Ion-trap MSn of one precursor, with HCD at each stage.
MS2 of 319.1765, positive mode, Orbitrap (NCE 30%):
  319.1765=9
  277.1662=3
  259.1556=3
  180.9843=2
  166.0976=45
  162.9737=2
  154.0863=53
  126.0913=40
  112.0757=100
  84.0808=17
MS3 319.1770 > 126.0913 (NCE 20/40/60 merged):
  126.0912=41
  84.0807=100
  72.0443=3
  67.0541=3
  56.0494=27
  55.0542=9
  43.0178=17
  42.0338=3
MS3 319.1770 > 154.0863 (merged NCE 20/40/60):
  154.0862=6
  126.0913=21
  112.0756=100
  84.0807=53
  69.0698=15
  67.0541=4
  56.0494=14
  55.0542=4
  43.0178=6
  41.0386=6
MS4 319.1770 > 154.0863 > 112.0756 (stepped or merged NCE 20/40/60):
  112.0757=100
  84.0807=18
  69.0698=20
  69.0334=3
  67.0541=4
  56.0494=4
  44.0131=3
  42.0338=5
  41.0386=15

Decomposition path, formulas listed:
C16H23N4O3+ -(C9H11N3O2)-> C7H12NO+
C16H23N4O3+ -(C8H11N3O)-> C8H12NO2+ -(C2H2O)-> C6H10NO+
adduct: [M+H]+
formula: C16H22N4O3
smiles: CC(=O)N1CCCC(C(=O)Nc2cc(C(=O)N(C)C)ccn2)C1
